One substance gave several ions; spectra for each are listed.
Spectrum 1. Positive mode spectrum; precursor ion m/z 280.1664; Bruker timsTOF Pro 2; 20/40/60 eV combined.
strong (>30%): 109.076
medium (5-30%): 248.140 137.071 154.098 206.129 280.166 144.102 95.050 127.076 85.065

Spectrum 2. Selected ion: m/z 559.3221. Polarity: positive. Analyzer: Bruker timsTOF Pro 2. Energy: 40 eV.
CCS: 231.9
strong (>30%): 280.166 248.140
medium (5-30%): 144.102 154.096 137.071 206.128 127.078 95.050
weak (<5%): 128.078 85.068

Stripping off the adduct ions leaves 279.1591 from 280.1664 as [M+H]+, 279.1574 from 559.3221 as [2M+H]+.
Q: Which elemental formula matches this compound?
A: C14H21N3O3
Q: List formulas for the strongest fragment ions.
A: from the [2M+H]+ precursor, 280.166 C14H22N3O3+, 248.140 C13H18N3O2+, 154.096 C7H12N3O+, 144.102 C7H14NO2+, 137.071 C7H9N2O+
Q: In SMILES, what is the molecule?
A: COC(=O)CC1(NC(=O)Cc2c(C)n[nH]c2C)CCC1
